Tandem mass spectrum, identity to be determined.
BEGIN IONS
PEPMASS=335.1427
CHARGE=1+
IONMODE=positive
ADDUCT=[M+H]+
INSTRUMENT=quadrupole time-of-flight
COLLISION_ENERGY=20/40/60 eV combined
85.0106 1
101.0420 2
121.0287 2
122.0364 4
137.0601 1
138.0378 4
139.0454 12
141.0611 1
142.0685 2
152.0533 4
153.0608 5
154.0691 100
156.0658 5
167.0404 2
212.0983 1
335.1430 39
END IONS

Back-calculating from [M+H]+, 335.1427 - 1.0073 yields a neutral mass of 334.1354 Da.
Searched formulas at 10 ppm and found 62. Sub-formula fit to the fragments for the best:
C17H22N2O3S +0.9 ppm, 100%
C14H23FN2O4S -2.5 ppm, 100%
C12H23ClN6OS +3.5 ppm, 100%
C11H23N6O2PS +4.0 ppm, 100%
C10H19FN8O2S +5.5 ppm, 97%
Fragment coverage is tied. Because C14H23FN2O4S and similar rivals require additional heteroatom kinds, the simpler C17H22N2O3S is chosen (+0.9 ppm; RDBE 8).
Interpreting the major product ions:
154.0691 C8H12NS+, loss of C9H11NO3
153.0608 C8H11NS+, loss of C9H12NO3
152.0533 C8H10NS+, loss of C9H13NO3
139.0454 C7H9NS+, loss of C10H14NO3
138.0378 C7H8NS+, loss of C10H15NO3
122.0364 C7H6O2+, loss of C10H17N2OS
Here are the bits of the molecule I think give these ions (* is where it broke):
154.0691 *CCc1nc(CC)c(C)s1
153.0608 *CCc1nc(CC)c(C)s1
152.0533 *CCc1nc(CC)c(C)s1
139.0454 *Cc1nc(CC)c(C)s1
Everything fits N-[2-(4-ethyl-5-methyl-1,3-thiazol-2-yl)ethyl]-2-(2-methoxyphenoxy)acetamide, C17H22N2O3S, SMILES CCc1nc(CCNC(=O)COc2ccccc2OC)sc1C.
